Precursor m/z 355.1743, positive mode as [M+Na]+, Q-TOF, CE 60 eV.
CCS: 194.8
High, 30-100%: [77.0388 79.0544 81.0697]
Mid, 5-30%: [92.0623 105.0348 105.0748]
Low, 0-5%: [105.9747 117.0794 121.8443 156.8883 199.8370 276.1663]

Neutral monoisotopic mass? 332.1848
Looking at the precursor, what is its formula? C17H24N4NaO3+
What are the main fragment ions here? 81.0697 C6H9+; 79.0544 C6H7+; 77.0388 C6H5+
Which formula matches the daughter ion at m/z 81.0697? C6H9+
What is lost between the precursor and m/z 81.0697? C11H15N4NaO3
Give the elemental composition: C17H24N4O3
What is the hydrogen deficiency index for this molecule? 8
Functional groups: nitrile, pyrimidine
SMILES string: C1CCC2(C1)C(Nc1c(C#N)c(=O)n(C)c(=O)n1C)CC2OCC
